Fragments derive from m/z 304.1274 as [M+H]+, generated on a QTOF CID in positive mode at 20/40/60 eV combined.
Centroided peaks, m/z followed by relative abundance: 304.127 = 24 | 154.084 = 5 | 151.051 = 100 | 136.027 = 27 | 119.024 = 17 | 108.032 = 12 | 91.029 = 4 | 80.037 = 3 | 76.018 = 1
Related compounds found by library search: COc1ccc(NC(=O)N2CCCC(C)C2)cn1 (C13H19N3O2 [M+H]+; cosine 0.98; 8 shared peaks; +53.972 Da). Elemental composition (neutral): C13H16F3N3O2. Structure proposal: COc1ccc(NC(=O)N2CCCC(C(F)(F)F)C2)cn1.
